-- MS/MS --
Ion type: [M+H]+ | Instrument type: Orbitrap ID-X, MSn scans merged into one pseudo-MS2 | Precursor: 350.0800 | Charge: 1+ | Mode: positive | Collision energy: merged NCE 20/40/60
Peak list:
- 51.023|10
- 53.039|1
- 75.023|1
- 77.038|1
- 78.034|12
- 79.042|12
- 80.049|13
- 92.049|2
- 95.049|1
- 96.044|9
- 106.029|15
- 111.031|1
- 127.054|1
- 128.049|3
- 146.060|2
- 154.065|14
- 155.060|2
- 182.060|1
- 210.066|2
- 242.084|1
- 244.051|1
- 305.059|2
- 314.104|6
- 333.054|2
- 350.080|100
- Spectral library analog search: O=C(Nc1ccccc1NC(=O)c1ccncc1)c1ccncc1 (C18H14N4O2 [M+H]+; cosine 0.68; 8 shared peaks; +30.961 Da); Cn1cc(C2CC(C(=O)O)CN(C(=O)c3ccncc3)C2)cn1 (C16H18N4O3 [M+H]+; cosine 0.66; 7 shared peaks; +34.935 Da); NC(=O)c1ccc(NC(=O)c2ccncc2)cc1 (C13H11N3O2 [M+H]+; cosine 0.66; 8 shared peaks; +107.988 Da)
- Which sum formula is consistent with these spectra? C18H12ClN5O
- Suggested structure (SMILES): c1cncc(C(=O)Nc2cc3nn(-c4ccccc4)nc3cc2Cl)c1
- Name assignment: N-(6-chloro-2-phenyl-2H-benzotriazol-5-yl)pyridine-3-carboxamide
